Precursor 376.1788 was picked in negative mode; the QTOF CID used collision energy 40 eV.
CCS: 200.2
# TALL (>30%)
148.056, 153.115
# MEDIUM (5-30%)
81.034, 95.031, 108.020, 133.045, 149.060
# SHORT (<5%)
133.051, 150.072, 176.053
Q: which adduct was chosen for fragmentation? [M+HCOO]-
Theoretical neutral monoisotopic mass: 331.1808
From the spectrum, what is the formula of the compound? C17H22FN5O
Annotation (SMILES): CN(C)CCn1cc(NC(=O)NC2CCc3cc(F)ccc32)cn1
